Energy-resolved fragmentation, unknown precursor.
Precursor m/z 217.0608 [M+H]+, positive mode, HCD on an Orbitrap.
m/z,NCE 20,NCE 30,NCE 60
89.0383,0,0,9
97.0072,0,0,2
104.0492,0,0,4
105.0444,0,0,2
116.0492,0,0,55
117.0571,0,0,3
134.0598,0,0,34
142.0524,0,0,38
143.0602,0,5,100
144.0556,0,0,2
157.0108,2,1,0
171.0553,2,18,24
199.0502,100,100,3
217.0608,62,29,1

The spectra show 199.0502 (C11H7N2O2+) as the strongest signal at low energy, with 143.0602 (C9H7N2+) taking its place at high energy.
1. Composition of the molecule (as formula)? C11H8N2O3
2. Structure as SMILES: O=C(O)c1ccc(-c2cccnc2)[nH]c1=O
